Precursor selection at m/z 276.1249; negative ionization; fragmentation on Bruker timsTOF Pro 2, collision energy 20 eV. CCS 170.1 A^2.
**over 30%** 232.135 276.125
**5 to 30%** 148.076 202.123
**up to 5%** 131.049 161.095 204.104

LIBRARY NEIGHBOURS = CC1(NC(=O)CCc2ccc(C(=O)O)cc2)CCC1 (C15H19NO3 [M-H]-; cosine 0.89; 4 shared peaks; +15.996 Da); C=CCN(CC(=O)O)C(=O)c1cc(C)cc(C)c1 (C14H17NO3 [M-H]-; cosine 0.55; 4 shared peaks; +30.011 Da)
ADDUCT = [M-H]-
FORMULA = C15H19NO4
PRECURSOR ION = C15H18NO4-
FRAGMENTS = 232.135 C14H18NO2-; 202.123 C13H16NO-; 148.076 C9H10NO-
GROUPS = carboxylic acid; amide; benzene ring
SMILES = N(C(=O)CCc1ccc(C(=O)O)cc1)C1(C)CCOC1
